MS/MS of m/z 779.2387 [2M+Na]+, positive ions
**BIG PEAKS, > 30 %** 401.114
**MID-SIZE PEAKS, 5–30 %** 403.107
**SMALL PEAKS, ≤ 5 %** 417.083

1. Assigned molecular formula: C18H22N2O5S
2. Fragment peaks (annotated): 401.114 C18H22N2NaO5S+
3. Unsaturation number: 9
4. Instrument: Bruker timsTOF Pro 2
5. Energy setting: 40 eV
6. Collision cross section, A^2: 266.5
